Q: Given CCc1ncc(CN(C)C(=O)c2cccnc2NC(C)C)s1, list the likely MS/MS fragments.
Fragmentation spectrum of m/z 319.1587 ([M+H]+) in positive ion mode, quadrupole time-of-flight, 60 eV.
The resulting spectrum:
145.077   100 (C9H9N2+)
126.038   34 (C6H8NS+)
121.041   23 (C6H5N2O+)
104.050   12 (C7H6N+)
123.056   11 (C6H7N2O+)
92.051   11
144.069   8 (C9H8N2+)
103.030   7 (C6H3N2+)
78.035   6 (C5H4N+)
118.066   6 (C8H8N+)
98.007   6 (C4H4NS+)
70.996   5
99.027   5
82.066   5
94.064   4
